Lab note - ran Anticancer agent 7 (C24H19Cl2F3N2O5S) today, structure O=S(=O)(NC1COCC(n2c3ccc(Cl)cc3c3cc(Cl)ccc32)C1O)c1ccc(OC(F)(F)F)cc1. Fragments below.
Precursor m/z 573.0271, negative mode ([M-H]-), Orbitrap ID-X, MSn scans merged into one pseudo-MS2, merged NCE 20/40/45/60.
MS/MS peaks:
  84.9904 <1.00> CF3O-
  161.0218 <0.06> C7H4F3O-
  198.0110 <0.02> C12H5ClN-
  224.9831 <0.62>
  233.9875 <0.80>
  239.9939 <0.10>
  275.9977 <0.06>
  338.0301 <0.03>
  573.0249 <0.43> C24H18Cl2F3N2O5S-
